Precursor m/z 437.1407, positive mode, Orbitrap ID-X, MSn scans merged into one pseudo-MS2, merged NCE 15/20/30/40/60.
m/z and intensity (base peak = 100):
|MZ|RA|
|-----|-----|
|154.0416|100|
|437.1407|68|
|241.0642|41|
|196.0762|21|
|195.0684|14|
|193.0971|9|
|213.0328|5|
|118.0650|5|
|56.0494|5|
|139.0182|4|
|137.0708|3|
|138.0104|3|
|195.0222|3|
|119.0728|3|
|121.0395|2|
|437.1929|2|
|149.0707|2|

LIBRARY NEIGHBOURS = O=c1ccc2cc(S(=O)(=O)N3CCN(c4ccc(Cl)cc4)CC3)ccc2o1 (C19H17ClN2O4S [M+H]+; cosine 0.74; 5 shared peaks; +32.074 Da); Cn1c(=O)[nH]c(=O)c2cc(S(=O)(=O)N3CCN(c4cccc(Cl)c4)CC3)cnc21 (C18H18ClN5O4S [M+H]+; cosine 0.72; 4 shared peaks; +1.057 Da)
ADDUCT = [M+H]+
CANDIDATE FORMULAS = C20H25ClN4O3S (-0.4 ppm), C26H25FOS2 (+0.8 ppm), C14H29FN2O8S2 (-3.5 ppm), C21H26ClN2O4P (+3.6 ppm), C18H30ClN2O4PS (-4.2 ppm); 126 CHNOPSFCl formulas within 5 ppm
FORMULA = C20H25ClN4O3S
NAME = 8-{[4-(4-CHLOROPHENYL)PIPERAZIN-1-YL]SULFONYL}-2-ETHYL-1H,2H,3H,4H,5H-PYRROLO[1,2-A][1,4]DIAZEPIN-1-ONE
SMILES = C1CN(S(=O)(=O)c2cc3n(c2)CCCN(CC)C3=O)CCN1c1ccc(Cl)cc1
